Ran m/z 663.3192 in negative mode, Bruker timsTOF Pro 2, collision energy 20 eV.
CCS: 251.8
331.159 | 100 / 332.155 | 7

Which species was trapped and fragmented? [2M-H]-. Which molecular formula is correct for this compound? C20H20N4O.
